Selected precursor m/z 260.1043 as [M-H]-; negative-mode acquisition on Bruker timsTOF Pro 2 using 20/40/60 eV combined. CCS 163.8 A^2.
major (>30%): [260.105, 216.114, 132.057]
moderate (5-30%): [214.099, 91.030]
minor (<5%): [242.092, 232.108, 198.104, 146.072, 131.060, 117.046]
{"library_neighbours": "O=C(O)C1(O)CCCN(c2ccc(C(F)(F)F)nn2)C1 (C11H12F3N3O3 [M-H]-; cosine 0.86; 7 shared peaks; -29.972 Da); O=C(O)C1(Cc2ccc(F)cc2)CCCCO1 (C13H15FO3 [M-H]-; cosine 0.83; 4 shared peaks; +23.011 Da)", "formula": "C13H15N3O3", "neutral_losses": "CO2 (carbon dioxide) to 216.114, CH2O2 (formic acid (or H2O + CO)) to 214.099", "smiles": "c1(C#N)ccc(N2CCCC(O)(C(=O)O)C2)nc1C"}
